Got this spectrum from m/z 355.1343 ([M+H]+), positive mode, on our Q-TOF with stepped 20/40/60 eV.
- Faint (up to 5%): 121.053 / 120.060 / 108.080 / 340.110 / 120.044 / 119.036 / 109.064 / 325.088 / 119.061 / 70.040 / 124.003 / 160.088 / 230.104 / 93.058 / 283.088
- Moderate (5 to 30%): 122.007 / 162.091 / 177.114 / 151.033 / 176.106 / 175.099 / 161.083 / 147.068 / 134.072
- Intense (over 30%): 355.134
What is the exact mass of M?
354.1263
What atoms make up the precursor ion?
C17H19N6OS+
Major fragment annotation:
177.114 C9H13N4+, 151.033 C7H7N2S+, 122.007 C6H4NS+
m/z 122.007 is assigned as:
C6H4NS+
Proposed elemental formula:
C17H18N6OS
Key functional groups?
amide, nitrile, thiophene, pyrimidine
Proposed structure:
CN(Cc1cc(C#N)cs1)C(=O)c1cc(C(C)(C)C)n2ncnc2n1
